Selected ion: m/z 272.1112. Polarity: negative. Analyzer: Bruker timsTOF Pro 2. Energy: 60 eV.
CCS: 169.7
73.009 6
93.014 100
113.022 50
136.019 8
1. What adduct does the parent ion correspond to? [M-H]-
2. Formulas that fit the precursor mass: C8H15N7O4 (-0.3 ppm), C13H17F2NO3 (+3.0 ppm), C7H20ClN5O4 (-7.0 ppm); 19 CHNOPSFCl formulas within 10 ppm
3. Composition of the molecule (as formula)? C13H17F2NO3
4. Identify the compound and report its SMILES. COCC(C)(CCO)NC(=O)c1ccc(F)c(F)c1
